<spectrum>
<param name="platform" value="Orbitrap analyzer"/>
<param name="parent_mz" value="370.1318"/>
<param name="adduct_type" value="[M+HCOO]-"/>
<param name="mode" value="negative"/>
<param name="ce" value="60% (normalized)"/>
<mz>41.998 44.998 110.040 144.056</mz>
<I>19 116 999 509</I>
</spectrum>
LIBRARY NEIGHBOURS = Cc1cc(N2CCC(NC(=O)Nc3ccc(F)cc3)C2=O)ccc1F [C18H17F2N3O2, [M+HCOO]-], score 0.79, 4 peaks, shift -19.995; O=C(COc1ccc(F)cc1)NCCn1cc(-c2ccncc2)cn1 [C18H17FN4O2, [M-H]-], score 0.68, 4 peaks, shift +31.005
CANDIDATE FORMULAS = C17H16FN5O (-0.9 ppm), C9H20FN7O3S (+1.1 ppm), C20H15N5 (+2.6 ppm), C16H23NO4S (-3.6 ppm), C14H17F2N5O2 (-4.4 ppm); 20 CHNOPSFCl formulas within 5 ppm
FORMULA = C17H16FN5O
FRAGMENTS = 110.040 C6H5FN-
SMILES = O=C(NCCn1ccc(-c2ccccn2)n1)Nc1ccc(F)cc1
